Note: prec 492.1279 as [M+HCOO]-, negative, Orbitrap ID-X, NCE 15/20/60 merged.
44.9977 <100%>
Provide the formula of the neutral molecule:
C21H25N3O4S2
Which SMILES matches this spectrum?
C1CC(C(=O)N2CCc3ccccc32)CCN1S(=O)(=O)c1cc(C(=O)N(C)C)cs1
Which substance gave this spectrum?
5-{[4-(2,3-DIHYDRO-1H-INDOLE-1-CARBONYL)PIPERIDIN-1-YL]SULFONYL}-N,N-DIMETHYLTHIOPHENE-3-CARBOXAMIDE
